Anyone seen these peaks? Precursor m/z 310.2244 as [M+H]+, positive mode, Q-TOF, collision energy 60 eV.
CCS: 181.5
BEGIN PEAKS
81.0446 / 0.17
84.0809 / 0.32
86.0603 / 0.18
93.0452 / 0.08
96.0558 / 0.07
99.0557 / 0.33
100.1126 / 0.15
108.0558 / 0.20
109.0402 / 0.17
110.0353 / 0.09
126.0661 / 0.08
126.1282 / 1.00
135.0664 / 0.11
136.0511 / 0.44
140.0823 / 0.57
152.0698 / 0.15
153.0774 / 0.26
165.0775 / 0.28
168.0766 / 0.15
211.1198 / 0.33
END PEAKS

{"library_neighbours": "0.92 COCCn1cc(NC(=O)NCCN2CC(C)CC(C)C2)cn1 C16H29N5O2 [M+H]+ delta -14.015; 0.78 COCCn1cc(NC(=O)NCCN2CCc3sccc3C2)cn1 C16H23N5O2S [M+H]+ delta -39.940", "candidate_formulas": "C15H27N5O2 (+2.1 ppm), C14H32ClN3O2 (-3.8 ppm), C14H31NO6 (+6.4 ppm); 8 CHNOPSFCl formulas within 10 ppm", "formula": "C15H27N5O2", "fragments": "211.1198 C9H15N4O2+, 165.0775 C7H9N4O+, 153.0774 C6H9N4O+, 140.0823 C6H10N3O+, 136.0511 C6H6N3O+, 126.1282 C8H16N+, 99.0557 C4H7N2O+, 84.0809 C5H10N+", "diagnostic_ions": "84.0809 = tetrahydropyridinium (piperidine type)", "smiles": "COCCn1cc(NC(=O)NCCN2CCC(C)CC2)cn1"}
